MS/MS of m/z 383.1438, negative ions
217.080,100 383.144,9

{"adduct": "[M-H]-", "candidate_formulas": "C21H24N2O3S (+0.8 ppm), C10H24ClF3N6O4 (+2.9 ppm), C18H31ClF2S2 (-3.4 ppm), C20H29ClO3S (-3.9 ppm); 55 CHNOPSFCl formulas within 5 ppm", "formula": "C21H24N2O3S", "precursor_ion": "C21H23N2O3S-", "fragments": "217.080 C12H13N2S-", "name": "3-({[4-(4-isopropylphenyl)-1,3-thiazol-2-yl]amino}carbonyl)bicyclo[2.2.1]heptane-2-carboxylic acid", "smiles": "CC(C)c1ccc(-c2csc(NC(=O)C3C4CCC(C4)C3C(=O)O)n2)cc1", "instrument": "Orbitrap ID-X", "collision_energy": "15% (normalized)"}
